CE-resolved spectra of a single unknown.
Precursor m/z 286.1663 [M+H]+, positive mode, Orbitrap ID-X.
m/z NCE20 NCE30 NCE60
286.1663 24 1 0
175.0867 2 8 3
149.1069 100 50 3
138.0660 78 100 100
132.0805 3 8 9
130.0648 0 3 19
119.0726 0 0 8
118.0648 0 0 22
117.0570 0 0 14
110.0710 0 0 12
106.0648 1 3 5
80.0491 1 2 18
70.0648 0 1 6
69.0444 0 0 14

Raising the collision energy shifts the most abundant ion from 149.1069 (C9H13N2+) to 138.0660 (C6H8N3O+).
- Determine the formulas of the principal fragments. 149.1069 C9H13N2+, 138.0660 C6H8N3O+, 130.0648 C9H8N+, 118.0648 C8H8N+, 117.0570 C8H7N+, 110.0710 C5H8N3+, 80.0491 C5H6N+, 69.0444 C3H5N2+
- Formula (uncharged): C15H19N5O
- In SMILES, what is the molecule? Cc1cc(NC(=O)N2CCCC2c2cccnc2)n(C)n1
